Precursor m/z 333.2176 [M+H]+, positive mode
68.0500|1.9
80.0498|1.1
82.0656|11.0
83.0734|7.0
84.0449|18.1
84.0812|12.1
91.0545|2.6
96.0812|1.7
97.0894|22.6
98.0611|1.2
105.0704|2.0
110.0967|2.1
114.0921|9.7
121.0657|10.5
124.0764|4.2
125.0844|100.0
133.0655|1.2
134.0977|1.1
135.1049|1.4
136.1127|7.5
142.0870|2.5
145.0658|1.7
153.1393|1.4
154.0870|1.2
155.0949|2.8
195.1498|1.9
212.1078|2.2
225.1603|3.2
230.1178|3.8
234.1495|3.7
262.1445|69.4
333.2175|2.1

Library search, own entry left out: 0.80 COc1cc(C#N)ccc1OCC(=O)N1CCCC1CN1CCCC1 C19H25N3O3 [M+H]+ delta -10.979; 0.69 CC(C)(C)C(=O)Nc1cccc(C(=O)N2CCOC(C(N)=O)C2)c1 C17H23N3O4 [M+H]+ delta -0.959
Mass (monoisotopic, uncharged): 332.2100
What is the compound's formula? C19H28N2O3
Which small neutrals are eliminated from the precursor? C4H9N (pyrrolidine) to 262.1445
What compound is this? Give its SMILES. COC1CC(CN2CCCC2)N(C(=O)COc2cccc(C)c2)C1
Instrument: Bruker timsTOF Pro 2
Energy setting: 40 eV
Collision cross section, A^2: 178.7
